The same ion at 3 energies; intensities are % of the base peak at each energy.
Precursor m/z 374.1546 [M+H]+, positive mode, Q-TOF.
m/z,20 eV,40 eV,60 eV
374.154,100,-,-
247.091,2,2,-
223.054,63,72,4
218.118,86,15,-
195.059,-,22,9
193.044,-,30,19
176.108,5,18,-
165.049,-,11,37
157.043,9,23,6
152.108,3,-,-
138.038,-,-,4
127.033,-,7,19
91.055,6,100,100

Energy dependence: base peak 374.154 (C19H24N3O3S+) at low CE -> 91.055 (C7H7+) at high CE.
Which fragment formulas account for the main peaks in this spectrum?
218.118 C13H16NO2+; 195.059 C9H11N2OS+; 193.044 C9H9N2OS+; 176.108 C11H14NO+; 165.049 C8H9N2S+; 157.043 C6H9N2OS+; 127.033 C5H7N2S+; 91.055 C7H7+
Q: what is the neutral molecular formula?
C19H23N3O3S
Q: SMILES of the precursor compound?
O=C(CC1CN(Cc2ccccc2)CCO1)Nc1nc2c(s1)COCC2
Name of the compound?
2-(4-benzylmorpholin-2-yl)-N-{4H,6H,7H-pyrano[4,3-d][1,3]thiazol-2-yl}acetamide
